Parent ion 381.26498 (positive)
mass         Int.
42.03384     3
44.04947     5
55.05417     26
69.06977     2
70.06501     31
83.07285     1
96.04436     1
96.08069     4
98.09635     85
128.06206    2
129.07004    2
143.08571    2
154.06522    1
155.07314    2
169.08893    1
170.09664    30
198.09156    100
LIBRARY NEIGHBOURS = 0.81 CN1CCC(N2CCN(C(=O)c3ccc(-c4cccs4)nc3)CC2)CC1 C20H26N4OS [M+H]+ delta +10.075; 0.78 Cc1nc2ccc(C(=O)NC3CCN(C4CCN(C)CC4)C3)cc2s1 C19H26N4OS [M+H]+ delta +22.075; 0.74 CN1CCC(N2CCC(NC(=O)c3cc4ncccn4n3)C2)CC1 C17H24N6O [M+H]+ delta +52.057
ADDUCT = [M+H]+
FORMULA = C23H32N4O
SMILES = CN1CCC(N2CCN(C(=O)c3cc(-c4ccc(C)cc4)cn3C)CC2)CC1
NAME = 1-[1-METHYL-4-(4-METHYLPHENYL)-1H-PYRROLE-2-CARBONYL]-4-(1-METHYLPIPERIDIN-4-YL)PIPERAZINE
INSTRUMENT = Orbitrap ID-X
COLLISION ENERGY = 60% (normalized)
